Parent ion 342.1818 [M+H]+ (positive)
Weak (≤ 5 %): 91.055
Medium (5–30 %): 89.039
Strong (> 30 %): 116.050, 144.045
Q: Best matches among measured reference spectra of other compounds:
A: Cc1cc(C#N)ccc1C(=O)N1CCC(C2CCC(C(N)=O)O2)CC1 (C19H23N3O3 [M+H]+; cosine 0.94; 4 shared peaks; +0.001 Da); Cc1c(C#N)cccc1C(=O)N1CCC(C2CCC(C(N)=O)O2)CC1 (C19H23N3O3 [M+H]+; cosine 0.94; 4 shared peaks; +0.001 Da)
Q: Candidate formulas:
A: C12H29ClN5O2P (-0.6 ppm), C14H26F3N3OS (-1.0 ppm), C19H23N3O3 (+1.7 ppm), C16H30ClF2NS (-3.0 ppm), C11H27N5O5S (+3.6 ppm); 40 CHNOPSFCl formulas within 10 ppm
Q: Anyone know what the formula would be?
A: C19H23N3O3
Q: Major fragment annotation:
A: 144.045 C9H6NO+, 116.050 C8H6N+
Q: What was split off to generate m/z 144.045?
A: C10H18N2O2
Q: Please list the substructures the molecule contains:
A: amide; pyridine; piperidine
Q: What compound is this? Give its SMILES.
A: NC(=O)C1CCOC1C1CCN(C(=O)c2cc3ccccn3c2)CC1
Q: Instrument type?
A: Bruker timsTOF Pro 2
Q: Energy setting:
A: 60 eV
Q: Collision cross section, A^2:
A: 183.2
